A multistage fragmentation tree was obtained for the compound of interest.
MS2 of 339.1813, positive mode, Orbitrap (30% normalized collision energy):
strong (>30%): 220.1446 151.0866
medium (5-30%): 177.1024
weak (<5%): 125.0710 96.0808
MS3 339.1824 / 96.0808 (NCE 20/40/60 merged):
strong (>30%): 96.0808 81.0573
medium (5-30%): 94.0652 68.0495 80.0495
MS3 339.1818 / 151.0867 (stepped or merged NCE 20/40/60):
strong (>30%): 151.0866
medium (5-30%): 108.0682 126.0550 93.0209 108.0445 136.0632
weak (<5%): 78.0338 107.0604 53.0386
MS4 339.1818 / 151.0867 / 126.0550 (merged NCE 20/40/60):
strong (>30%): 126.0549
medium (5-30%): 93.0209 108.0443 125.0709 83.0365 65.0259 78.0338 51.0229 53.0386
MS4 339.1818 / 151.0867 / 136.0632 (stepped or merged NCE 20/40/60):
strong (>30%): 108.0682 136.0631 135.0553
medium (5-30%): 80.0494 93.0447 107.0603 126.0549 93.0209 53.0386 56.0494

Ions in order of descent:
C19H23N4O2+, minus C13H13N3O2 gives C6H10N+
C19H23N4O2+, minus C11H12N2O gives C8H11N2O+, minus CH3 gives C7H8N2O+
Question: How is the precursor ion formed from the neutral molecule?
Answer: [M+H]+
Question: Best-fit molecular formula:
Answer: C19H22N4O2
Question: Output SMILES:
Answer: COc1ccnc(N2CCN(C(C)c3nc4ccccc4o3)CC2)c1
